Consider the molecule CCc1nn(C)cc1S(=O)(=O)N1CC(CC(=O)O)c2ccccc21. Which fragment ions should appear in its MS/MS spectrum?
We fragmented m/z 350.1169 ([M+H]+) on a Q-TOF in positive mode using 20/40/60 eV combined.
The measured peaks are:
- mid-size peaks (5–30 %): 91.0551; 95.0612; 111.0919; 117.0581; 130.0662; 173.0389; 175.0543; 176.0717; 290.0966; 350.1176
- big peaks (> 30 %): 109.0769; 118.0660; 177.0794
CCS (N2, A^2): 172.8
